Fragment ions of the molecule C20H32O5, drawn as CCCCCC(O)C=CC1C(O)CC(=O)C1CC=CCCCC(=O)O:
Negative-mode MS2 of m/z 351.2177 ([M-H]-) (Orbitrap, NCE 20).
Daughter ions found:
[271.206, 100]
[315.196, 59]
[333.206, 45]
[189.128, 38]
[233.118, 10]
[175.112, 5]
[235.133, 4]
[207.102, 3]
[109.066, 2]
[113.097, 2]
